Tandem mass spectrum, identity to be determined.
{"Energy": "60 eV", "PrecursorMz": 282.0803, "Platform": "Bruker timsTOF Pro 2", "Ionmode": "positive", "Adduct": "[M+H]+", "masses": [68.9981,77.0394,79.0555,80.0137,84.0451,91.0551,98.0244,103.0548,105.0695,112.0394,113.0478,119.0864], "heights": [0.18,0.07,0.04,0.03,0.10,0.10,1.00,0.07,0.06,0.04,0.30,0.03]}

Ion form [M+H]+; neutral M computed as 282.0803 - 1.0073 = 281.0730.
We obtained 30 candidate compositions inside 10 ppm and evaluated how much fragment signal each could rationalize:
C8H10F3N5O3 -2.0 ppm, 100%
C11H9F2N5O2 +2.1 ppm, 100%
C13H15NO4S +3.0 ppm, 100%
C8H10F3N5O3 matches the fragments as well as C13H15NO4S; still, the formula is C13H15NO4S (+3.0 ppm, RDBE 7).
Key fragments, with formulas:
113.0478 C5H7NO2+, loss of C8H9O2S
98.0244 C4H4NO2+, loss of C9H12O2S
91.0551 C7H7+, loss of C6H9NO4S
84.0451 C4H6NO+, loss of C9H10O3S
68.9981 C3HO2+, loss of C10H15NO2S
Bond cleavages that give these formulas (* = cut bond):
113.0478 *Cc1cc(OC)no1
98.0244 *c1cc(OC)no1
84.0451 *Cc1cc(*)no1
Compound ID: 5-[(3,4-dimethylbenzenesulfonyl)methyl]-3-methoxy-1,2-oxazole; molecular formula C13H15NO4S; SMILES COc1cc(CS(=O)(=O)c2ccc(C)c(C)c2)on1
